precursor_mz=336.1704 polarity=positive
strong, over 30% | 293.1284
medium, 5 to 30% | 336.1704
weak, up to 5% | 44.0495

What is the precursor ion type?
[M+H]+
Molecule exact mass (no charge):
335.1634
MolecularFormula:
C20H21N3O2
Label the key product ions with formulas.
293.1284 C18H17N2O2+, 44.0495 C2H6N+
Which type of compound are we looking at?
N-alkylindoles
Functional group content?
amide, tertiary amine, benzene ring, indole
Which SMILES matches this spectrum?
CN1CCc2c(c3ccccc3n2Cc2ccc(C(=O)NO)cc2)C1
Compound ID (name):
Tubastatin A
Which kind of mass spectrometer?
Orbitrap ID-X
CE:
15% (normalized)
